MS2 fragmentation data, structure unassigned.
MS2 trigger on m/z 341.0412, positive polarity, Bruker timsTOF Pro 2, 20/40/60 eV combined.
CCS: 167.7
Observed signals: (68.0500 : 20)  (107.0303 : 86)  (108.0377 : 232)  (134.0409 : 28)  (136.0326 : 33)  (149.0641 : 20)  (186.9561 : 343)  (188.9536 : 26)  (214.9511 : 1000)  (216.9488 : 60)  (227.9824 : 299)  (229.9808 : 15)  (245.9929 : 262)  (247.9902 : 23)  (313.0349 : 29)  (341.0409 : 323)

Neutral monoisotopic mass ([M+H]+): 341.0412 - 1.0073 = 340.0339 Da
Elemental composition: C13H14BrFN4O, +1.2 ppm, RDBE 8.
Taking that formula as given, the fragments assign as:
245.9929 C9H10BrFNO+, loss of C4H5N3
227.9824 C9H8BrFN+, loss of C4H7N3O
214.9511 C8H5BrFO+, loss of C5H10N4
186.9561 C7H5BrF+, loss of C6H10N4O
108.0377 C7H5F+, loss of C6H10BrN4O
Suggested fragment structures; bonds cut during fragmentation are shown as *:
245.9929 *N(C)C(=O)c1c(F)ccc(Br)c1C
214.9511 *C(=O)c1c(F)ccc(Br)c1C
186.9561 *c1c(F)ccc(Br)c1C
108.0377 *c1ccc(F)c(*)c1C
Our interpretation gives 3-bromo-6-fluoro-N,2-dimethyl-N-[(1-methyl-1H-1,2,3-triazol-4-yl)methyl]benzamide (C13H14BrFN4O): c1cc(F)c(C(=O)N(C)Cc2cn(C)nn2)c(C)c1Br
